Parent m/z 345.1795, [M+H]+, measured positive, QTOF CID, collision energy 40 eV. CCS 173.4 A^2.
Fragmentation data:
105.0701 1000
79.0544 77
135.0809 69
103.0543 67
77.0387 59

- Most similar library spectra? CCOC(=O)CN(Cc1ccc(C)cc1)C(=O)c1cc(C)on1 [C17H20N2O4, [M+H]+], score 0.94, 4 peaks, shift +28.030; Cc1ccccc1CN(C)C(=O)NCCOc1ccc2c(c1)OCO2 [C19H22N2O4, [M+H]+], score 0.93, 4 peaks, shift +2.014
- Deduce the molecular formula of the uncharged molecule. C17H23F3N2O2
- Predicted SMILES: COCc1cccc(CN2CC(NC(C)=O)CCC2C(F)(F)F)c1
